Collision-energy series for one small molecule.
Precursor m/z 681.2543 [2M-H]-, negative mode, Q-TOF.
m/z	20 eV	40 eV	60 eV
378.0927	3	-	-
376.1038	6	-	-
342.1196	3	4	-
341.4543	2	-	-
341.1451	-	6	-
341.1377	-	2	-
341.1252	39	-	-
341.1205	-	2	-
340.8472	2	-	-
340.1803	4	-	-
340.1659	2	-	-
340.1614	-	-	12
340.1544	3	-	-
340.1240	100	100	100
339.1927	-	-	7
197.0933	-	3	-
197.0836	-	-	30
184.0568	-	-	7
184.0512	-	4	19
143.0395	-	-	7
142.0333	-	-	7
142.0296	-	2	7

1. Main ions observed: 340.1240 C17H18N5OS-
2. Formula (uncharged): C17H19N5OS
3. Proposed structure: c1ccc(-c2ncc[nH]2)c(CNc2nc(C3CCOCC3)ns2)c1
